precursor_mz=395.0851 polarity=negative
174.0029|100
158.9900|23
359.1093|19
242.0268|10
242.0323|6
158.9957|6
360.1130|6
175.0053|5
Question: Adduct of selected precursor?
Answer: [M+Cl]-
Question: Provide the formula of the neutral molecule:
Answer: C15H21FN2O5S
Question: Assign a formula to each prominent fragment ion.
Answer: 359.1093 C15H20FN2O5S-; 174.0029 C6H5FNO2S-
Question: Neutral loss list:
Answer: ClH (hydrogen chloride) to 359.1093
Question: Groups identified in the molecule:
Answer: amide; alcohol; sulfonamide; benzene ring; aryl fluoride
Question: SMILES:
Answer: O=C(CCCNS(=O)(=O)c1ccc(F)cc1)NC1(CO)CCOC1
Question: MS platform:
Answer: Bruker timsTOF Pro 2
Question: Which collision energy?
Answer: 40 eV
Question: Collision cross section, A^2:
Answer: 182.4
